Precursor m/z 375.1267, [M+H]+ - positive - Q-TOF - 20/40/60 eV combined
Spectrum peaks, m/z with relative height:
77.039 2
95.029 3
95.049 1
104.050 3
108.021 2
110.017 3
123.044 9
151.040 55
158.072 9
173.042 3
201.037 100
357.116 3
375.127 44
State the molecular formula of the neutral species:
C18H16F2N4O3
What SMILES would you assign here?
COc1cc(C(=O)NCc2nc(-c3ccccc3)n[nH]2)ccc1OC(F)F
Known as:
4-(difluoromethoxy)-3-methoxy-N-[(3-phenyl-1H-1,2,4-triazol-5-yl)methyl]benzamide
